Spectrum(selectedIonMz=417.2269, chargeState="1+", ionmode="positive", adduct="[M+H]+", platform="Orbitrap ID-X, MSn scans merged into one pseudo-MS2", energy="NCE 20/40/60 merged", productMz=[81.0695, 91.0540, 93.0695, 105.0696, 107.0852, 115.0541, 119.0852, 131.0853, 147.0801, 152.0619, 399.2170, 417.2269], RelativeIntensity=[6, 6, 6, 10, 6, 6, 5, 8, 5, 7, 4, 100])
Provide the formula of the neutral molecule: C24H32O6. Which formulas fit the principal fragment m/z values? 131.0853 C10H11+; 105.0696 C8H9+; 81.0695 C6H9+. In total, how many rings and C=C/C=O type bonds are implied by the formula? 9. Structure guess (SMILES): CC12CCC(O)CC1CCC1C2C(=O)C(O)C2(C)C(c3ccc(=O)oc3)CCC12O. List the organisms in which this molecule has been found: Bufo gargarizans, Bufo bufo.
